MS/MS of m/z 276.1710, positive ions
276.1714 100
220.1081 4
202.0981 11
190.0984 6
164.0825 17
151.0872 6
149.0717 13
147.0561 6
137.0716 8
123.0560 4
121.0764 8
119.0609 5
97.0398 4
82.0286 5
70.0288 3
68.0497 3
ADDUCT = [M+H]+
CANDIDATE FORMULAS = C15H21N3O2 (+1.3 ppm), C14H26ClNO2 (-5.4 ppm), C10H21F4N3O (+6.0 ppm); 8 CHNOPSFCl formulas within 10 ppm
FORMULA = C15H21N3O2
PRECURSOR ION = C15H22N3O2+
FRAGMENTS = 202.0981 C11H12N3O+, 190.0984 C10H12N3O+, 164.0825 C8H10N3O+, 149.0717 C8H9N2O+, 121.0764 C7H9N2+
GROUPS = amide, pyrimidine
NAME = 2-cyclopropyl-N-(2,2-dimethyloxan-4-yl)pyrimidine-5-carboxamide
SMILES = CC1(C)CC(NC(=O)c2cnc(C3CC3)nc2)CCO1
INSTRUMENT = Bruker timsTOF Pro 2
COLLISION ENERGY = stepped 20/40/60 eV
CCS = 176.7
